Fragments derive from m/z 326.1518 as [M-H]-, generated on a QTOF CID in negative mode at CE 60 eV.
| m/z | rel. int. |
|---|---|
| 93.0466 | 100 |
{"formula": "C18H21N3O3", "fragments": "93.0466 C5H5N2-", "smiles": "CCOc1ccccc1C(CC(=O)Nc1ccncc1)NC(C)=O"}
